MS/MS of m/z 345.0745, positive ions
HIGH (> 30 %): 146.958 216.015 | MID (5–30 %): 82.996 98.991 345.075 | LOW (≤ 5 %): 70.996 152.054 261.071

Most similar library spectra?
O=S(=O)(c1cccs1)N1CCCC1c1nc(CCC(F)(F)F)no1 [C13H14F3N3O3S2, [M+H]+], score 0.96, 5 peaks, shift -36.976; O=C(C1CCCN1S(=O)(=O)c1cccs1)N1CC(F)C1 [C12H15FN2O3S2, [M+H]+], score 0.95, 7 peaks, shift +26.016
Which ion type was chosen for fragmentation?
[M+H]+
Elemental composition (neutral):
C14H17FN2O3S2
Structure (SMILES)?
C1(C(=O)N2CCC=C(F)C2)CCCN1S(=O)(=O)c1cccs1
Assigned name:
5-fluoro-1-[1-(thiophene-2-sulfonyl)pyrrolidine-2-carbonyl]-1,2,3,6-tetrahydropyridine
Which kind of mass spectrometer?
Bruker timsTOF Pro 2
Collision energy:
20/40/60 eV combined
CCS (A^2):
170.6
